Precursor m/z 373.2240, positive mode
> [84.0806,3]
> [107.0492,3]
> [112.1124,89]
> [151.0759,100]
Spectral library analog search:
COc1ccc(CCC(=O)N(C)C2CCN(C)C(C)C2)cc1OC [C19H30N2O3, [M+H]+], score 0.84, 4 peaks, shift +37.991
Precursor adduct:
[M+H]+
Top-ranked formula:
C20H28N4O3
Which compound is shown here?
N-[(3,4-dimethoxyphenyl)methyl]-1-[2-(piperidin-1-yl)ethyl]-1H-pyrazole-4-carboxamide
Putative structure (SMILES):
COc1ccc(CNC(=O)c2cnn(CCN3CCCCC3)c2)cc1OC
Which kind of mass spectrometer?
Bruker timsTOF Pro 2
Collision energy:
40 eV
Collision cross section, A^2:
203.3
